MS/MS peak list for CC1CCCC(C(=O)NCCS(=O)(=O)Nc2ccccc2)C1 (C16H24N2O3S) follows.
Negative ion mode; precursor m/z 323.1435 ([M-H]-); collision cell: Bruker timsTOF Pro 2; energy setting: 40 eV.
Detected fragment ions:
dominant: 92.0499 | intermediate: 91.0424, 155.0047, 156.0117, 170.0279, 182.0274 | minor: 140.1077, 199.0545, 323.1427
